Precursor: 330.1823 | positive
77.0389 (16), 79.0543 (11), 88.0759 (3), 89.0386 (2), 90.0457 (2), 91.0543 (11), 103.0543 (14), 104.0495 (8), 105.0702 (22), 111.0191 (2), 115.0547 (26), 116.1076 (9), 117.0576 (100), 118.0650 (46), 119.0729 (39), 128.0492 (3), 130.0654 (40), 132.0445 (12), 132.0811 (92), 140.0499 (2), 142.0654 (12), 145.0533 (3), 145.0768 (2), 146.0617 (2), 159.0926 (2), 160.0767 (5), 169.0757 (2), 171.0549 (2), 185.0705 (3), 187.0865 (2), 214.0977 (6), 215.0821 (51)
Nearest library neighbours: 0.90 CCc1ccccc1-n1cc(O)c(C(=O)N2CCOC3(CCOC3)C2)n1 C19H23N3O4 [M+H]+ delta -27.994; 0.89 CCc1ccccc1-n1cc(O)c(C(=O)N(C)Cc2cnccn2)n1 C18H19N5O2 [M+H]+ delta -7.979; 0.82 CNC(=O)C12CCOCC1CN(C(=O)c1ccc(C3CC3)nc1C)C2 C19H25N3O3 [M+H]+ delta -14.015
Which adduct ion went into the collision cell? [M+H]+
Possible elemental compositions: C10H25ClFN7O2 (+2.4 ppm), C18H23N3O3 (+3.3 ppm), C15H27ClF3NO (+5.2 ppm), C15H24F5NO (-8.5 ppm); 35 CHNOPSFCl formulas within 10 ppm
Formula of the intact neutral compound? C18H23N3O3
Contained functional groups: amide; benzene ring; pyrazole
Canonical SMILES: CCc1ccccc1-n1cc(O)c(C(=O)N2CCOCCC2C)n1
Instrument: Bruker timsTOF Pro 2
Energy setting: 60 eV
Collision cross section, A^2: 179.1
